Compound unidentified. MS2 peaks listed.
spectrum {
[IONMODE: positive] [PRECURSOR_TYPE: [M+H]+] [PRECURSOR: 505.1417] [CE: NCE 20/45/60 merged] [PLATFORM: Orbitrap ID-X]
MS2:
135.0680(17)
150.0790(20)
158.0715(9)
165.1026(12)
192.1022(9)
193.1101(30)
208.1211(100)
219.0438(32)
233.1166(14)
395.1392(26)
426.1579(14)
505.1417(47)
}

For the [M+H]+ case the neutral comes to 505.1417 - 1.0073 = 504.1344 Da.
Mass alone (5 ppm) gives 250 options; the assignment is C22H25ClN6O4S, error -0.5 ppm, RDBE 13.
Proposed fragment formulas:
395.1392 C20H20ClN6O+, loss of C2H6O3S
192.1022 C11H14NO2+, loss of C11H12ClN5O2S
165.1026 C9H13N2O+, loss of C13H13ClN4O3S
What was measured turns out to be COc1cc(N2CCOCC2)ccc1Nc1ncc(Cl)c(Nc2ccccc2NS(C)(=O)=O)n1, i.e. C22H25ClN6O4S.
What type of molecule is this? Oxazinanes / Morpholines
